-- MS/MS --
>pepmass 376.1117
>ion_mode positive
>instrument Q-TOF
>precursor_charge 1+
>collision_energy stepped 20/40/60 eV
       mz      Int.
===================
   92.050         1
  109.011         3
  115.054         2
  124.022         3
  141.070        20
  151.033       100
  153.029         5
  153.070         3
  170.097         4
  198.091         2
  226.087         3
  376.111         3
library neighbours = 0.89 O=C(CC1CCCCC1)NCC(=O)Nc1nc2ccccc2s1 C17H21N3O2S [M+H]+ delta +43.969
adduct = [M+H]+
formula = C21H17N3O2S
rdbe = 15
groups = amide; benzene ring; thiazole
smiles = O=C(Cc1cccc2ccccc12)NCC(=O)Nc1nc2ccccc2s1
